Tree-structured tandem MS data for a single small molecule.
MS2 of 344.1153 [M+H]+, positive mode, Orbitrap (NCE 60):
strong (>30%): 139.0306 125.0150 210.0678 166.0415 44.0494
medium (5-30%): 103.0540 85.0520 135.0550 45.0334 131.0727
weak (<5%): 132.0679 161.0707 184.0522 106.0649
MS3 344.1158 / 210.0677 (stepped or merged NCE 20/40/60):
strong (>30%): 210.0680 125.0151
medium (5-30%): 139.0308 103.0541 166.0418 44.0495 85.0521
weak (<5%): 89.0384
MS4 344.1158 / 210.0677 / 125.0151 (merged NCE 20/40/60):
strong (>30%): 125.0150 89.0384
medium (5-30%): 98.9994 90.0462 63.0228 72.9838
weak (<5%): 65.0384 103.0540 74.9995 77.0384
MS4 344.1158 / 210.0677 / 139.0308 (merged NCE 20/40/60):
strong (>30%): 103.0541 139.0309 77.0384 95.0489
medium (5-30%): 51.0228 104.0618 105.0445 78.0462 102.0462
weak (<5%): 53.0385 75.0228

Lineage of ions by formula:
C18H19ClN3O2+, minus C7H6N2O gives C11H13ClNO+, minus C4H7NO gives C7H6Cl+
C18H19ClN3O2+, minus C7H6N2O gives C11H13ClNO+, minus C3H5NO gives C8H8Cl+
Formula: C18H18ClN3O2
Smiles: O=C(CCc1cccc(Cl)c1)NCCn1cc(-c2ccoc2)cn1
